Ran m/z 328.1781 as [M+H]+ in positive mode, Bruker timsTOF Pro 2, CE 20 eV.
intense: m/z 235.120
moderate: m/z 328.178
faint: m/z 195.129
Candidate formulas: C17H21N5O2 (+4.0 ppm), C12H27FN3O4P (-4.6 ppm), C14H25N5O2S (-6.3 ppm); 28 CHNOPSFCl formulas within 10 ppm
State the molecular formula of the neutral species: C17H21N5O2
What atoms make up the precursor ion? C17H22N5O2+
Canonical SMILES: O=C(c1nc(C2CC2)no1)N1CCN(CCc2ccncc2)CC1
